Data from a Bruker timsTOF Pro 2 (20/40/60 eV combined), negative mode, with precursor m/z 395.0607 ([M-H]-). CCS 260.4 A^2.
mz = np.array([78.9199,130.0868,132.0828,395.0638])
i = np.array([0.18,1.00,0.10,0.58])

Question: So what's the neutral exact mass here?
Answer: 396.0685
Question: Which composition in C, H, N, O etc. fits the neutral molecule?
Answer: C17H21BrN2O4
Question: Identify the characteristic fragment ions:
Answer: 78.9199 = bromide
Question: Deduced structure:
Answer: CC(C)(CCC(=O)O)NC(=O)C1CCN(c2ccccc2Br)C1=O
